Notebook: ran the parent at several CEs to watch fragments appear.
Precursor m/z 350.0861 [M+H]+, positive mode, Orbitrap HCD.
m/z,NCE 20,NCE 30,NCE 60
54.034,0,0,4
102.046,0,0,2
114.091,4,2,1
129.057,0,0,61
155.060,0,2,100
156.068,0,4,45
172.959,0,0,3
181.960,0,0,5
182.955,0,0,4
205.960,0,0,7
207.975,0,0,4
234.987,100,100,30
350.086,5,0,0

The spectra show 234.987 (C10H8BrN2+) as the strongest signal at low energy, with 155.060 (C10H7N2+) taking its place at high energy.
Write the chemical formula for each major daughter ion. 234.987 C10H8BrN2+, 156.068 C10H8N2+, 155.060 C10H7N2+. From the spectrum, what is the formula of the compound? C16H20BrN3O. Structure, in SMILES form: CCC1CN(Cc2cnn(-c3ccc(Br)cc3)c2)CC1O.
